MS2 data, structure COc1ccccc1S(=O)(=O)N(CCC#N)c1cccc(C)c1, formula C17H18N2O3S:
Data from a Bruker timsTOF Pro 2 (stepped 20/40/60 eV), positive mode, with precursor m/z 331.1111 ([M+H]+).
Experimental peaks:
77.039|0.10
79.054|0.03
91.054|0.22
93.069|0.04
118.065|0.03
120.081|1.00
121.074|0.21
134.060|0.04
135.048|0.03
159.092|0.08
160.100|0.44
164.017|0.02
171.012|0.06
175.087|0.05
223.054|0.12
290.085|0.09
331.111|0.04
Collision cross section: 173.2
